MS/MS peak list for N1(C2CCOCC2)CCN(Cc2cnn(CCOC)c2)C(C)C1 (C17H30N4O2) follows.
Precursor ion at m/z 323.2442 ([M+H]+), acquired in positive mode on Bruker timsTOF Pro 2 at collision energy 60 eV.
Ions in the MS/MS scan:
81.046:1.00
95.061:0.09
107.062:0.13
109.077:0.03
139.088:0.63
Collision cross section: 185.3
